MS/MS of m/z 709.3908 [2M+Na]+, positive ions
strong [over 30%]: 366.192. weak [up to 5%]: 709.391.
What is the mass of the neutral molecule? 343.2008
What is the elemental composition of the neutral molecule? C18H25N5O2
Instrument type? Bruker timsTOF Pro 2
Collision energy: 20 eV
Collision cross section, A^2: 254.3
